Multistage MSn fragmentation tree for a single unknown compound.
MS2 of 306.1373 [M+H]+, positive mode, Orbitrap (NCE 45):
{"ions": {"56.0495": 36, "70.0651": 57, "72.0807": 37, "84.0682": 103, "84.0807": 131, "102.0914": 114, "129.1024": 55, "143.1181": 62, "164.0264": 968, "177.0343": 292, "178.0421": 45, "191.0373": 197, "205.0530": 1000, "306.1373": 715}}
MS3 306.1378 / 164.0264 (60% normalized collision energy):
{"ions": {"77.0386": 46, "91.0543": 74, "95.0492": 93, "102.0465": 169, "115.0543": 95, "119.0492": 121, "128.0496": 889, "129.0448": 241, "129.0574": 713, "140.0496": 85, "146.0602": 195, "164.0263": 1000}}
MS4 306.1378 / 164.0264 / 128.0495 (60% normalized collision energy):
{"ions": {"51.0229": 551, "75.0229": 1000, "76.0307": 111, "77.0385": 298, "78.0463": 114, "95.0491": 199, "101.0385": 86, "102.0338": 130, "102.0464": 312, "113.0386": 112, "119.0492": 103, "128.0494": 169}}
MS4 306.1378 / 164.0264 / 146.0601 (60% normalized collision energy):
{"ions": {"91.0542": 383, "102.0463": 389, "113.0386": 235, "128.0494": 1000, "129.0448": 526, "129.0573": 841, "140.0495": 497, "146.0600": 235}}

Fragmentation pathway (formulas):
C16H21ClN3O+, minus C7H14N2O gives C9H7ClN+, minus ClH gives C9H6N+
Question: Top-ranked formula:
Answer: C16H20ClN3O
Question: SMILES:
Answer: c12cc(Cl)ccc1c(N1CCN(CCCO)CC1)ccn2
